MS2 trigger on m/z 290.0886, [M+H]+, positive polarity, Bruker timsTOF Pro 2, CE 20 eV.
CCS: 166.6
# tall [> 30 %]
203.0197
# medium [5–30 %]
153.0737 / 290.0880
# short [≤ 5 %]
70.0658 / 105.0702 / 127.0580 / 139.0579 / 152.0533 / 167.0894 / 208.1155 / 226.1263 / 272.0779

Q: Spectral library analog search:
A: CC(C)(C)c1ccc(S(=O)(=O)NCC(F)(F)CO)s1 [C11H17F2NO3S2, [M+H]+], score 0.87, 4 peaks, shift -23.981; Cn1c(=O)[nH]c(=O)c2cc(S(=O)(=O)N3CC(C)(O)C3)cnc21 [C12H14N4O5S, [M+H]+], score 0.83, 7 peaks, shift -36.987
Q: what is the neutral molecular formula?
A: C12H19NO3S2
Q: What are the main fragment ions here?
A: 272.0779 C12H18NO2S2+; 203.0197 C8H11O2S2+; 127.0580 C7H11S+
Q: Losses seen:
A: H2O (water) to 272.0779
Q: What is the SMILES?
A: CC1(O)CN(S(=O)(=O)c2ccc(C(C)(C)C)s2)C1
